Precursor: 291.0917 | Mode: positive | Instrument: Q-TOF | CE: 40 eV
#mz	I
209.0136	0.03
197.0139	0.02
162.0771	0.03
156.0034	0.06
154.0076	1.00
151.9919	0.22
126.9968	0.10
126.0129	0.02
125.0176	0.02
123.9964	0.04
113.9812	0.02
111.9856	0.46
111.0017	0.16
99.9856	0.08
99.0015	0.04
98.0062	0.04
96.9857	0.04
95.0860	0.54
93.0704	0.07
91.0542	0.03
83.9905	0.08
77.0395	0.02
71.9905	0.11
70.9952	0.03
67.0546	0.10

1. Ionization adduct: [M+H]+
2. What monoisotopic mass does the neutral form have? 290.0837
3. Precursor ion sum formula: C13H15N4O2S+
4. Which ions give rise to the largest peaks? 154.0076 C5H4N3OS+; 151.9919 C5H2N3OS+; 123.9964 C4H2N3S+; 95.0860 C7H11+; 93.0704 C7H9+; 83.9905 C3H2NS+; 67.0546 C5H7+
5. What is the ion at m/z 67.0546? C5H7+
6. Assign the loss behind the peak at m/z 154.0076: C8H11NO
7. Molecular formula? C13H14N4O2S
8. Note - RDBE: 9
9. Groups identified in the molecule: amide; thiazole
10. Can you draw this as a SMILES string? O=C(NCC12CCCC1C2)c1nnc(-c2cscn2)o1
